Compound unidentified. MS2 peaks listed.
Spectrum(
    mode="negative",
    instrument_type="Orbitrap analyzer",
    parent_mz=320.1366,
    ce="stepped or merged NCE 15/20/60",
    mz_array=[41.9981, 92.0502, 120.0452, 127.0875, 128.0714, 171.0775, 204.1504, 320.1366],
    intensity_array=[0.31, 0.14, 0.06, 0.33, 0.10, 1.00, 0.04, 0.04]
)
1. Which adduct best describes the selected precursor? [M-H]-
2. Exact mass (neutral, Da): 321.1437
3. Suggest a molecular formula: C14H19N5O4
4. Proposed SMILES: c1(N=[N+]=[N-])ccccc1COC(=O)NCCCCC(N)C(=O)O
